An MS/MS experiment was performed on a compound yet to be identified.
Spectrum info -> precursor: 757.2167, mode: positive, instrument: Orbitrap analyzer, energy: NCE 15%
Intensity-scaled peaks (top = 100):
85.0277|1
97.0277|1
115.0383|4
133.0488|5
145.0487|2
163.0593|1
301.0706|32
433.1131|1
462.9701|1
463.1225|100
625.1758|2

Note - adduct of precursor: [M+H]+. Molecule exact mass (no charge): 756.2113. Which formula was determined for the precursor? C33H41O20+. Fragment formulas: 463.1225 C22H23O11+, 301.0706 C16H13O6+, 133.0488 C5H9O4+, 115.0383 C5H7O3+. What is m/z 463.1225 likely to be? C22H23O11+. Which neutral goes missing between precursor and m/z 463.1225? C11H18O9. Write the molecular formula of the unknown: C33H40O20. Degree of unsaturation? 14. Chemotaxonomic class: Phenylpropanoids and polyketides / Flavonoids. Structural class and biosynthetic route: Shikimates and Phenylpropanoids > Flavonoids. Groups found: phenol, alcohol, methoxy, glycoside, benzene ring. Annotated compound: Complanatoside b. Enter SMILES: c12cc(OC)cc(O)c1c(=O)c(OC1OC(CO)C(O)C(O)C1OC1OCC(O)(CO)C1O)c(-c1ccc(OC3OC(CO)C(O)C(O)C3O)cc1)o2.
